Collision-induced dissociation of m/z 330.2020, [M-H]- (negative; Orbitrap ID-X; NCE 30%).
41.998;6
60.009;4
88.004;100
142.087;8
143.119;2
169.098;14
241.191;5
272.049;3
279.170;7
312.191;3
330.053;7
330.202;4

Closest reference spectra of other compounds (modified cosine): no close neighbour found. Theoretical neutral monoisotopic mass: 331.2107. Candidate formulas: C18H34ClNS (-2.3 ppm), C13H28F3N3O3 (+3.0 ppm), C11H25N9O3 (+3.7 ppm), C15H29N3O5 (-4.4 ppm), C9H27F2N9S (+4.4 ppm); 10 CHNOPSFCl formulas within 5 ppm. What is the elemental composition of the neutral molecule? C15H29N3O5. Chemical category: Alcohols and polyols. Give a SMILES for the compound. C(O)(C(=O)NO)C(CC(C)C)C(=O)NC(C(=O)NC)C(C)(C)C. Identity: Marimastat.
